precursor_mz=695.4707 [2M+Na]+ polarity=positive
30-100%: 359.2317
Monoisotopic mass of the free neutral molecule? 336.2413. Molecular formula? C19H32N2O3. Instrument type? Bruker timsTOF Pro 2. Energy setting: 40 eV. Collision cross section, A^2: 265.9.
